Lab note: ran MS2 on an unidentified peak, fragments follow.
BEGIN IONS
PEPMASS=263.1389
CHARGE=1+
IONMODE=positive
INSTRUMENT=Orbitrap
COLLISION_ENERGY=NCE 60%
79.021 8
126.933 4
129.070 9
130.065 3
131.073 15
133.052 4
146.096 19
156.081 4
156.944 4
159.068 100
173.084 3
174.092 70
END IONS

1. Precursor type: [M+H]+
2. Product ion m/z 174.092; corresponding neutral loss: C3H7NO2
3. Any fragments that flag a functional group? 130.065 = indolylmethyl (quinolinium)
4. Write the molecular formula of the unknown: C14H18N2O3
5. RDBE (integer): 7
6. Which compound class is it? Tryptamines and derivatives
7. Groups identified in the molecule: amide, phenol, methoxy, benzene ring, indole
8. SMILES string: Oc1ccc2[nH]c(C)c(CCNC(=O)COC)c2c1
9. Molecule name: SPR inhibitor 3
